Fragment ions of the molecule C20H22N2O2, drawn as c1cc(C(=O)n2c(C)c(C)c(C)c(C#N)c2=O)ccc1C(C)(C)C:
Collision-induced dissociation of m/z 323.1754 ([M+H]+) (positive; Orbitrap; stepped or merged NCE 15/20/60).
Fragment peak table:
S (>30%): 161.096 | M (5-30%): 146.072 105.069 91.054 | W (<5%): 118.077
